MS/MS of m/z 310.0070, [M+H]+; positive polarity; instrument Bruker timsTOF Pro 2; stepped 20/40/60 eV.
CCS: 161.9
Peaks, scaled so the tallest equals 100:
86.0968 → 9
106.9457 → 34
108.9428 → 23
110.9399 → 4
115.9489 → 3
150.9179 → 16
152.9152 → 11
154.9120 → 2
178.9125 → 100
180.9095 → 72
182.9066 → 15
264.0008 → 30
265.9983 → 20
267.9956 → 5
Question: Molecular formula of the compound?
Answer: C11H13Cl2NO3S
Question: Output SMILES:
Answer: CCCC(C)(NC(=O)c1cc(Cl)sc1Cl)C(=O)O
